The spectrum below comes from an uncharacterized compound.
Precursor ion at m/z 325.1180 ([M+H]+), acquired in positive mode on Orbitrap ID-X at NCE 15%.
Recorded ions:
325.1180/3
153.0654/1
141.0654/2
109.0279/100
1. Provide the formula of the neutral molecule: C18H16N2O4
2. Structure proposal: Cc1occc1C(=O)NNC(=O)COc1ccc2ccccc2c1
3. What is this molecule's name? 2-methyl-N'-[(2-naphthyloxy)acetyl]-3-furohydrazide
